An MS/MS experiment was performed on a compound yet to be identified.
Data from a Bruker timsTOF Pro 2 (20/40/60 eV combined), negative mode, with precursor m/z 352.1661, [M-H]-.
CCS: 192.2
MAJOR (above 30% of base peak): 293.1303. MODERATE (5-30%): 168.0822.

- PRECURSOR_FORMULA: C20H22N3O3-
- What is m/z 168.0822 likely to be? C12H10N-
- Neutral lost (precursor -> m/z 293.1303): C2H5NO
- Suggest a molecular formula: C20H23N3O3
- Does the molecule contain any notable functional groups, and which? amide, alcohol, benzene ring, pyridine, piperidine
- Candidate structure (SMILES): Cc1cccc(-c2cncc(C(=O)N3CCCC(O)(CC(N)=O)C3)c2)c1
